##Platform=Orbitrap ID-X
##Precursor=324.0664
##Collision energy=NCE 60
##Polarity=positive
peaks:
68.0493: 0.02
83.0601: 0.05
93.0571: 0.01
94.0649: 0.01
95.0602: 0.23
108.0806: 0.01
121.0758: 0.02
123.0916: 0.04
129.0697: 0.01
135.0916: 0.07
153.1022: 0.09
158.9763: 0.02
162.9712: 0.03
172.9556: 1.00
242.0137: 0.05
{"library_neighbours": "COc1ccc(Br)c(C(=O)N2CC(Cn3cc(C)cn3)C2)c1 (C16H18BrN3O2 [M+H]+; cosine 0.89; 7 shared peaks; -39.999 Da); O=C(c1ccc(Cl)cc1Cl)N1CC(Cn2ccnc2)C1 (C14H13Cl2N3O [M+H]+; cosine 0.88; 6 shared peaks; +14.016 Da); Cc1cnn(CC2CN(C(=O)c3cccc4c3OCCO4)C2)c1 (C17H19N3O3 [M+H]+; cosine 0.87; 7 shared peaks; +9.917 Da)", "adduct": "[M+H]+", "neutral_mass": "323.0592", "candidate_formulas": "C15H15Cl2N3O (-0.3 ppm), C9H12F2N5O4P (-1.2 ppm), C12H19FNO2PS2 (+3.8 ppm); 41 CHNOPSFCl formulas within 5 ppm", "formula": "C15H15Cl2N3O", "rdbe": "9", "smiles": "Cc1cnn(CC2CN(C(=O)c3cc(Cl)cc(Cl)c3)C2)c1"}
